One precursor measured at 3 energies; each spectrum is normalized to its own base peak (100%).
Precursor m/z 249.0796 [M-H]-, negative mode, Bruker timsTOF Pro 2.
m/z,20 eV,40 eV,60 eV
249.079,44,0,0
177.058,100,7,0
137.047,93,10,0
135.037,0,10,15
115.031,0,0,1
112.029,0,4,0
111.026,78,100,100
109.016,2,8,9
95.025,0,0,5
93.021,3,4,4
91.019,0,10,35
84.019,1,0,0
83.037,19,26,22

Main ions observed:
137.047 C5H5N4O-; 111.026 C6H4FO-; 91.019 C6H3O-; 83.037 C2H3N4-
Empirical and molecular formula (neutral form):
C11H11FN4O2
Structure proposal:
CC(Oc1cccc(F)c1)C(=O)Nc1nnc[nH]1
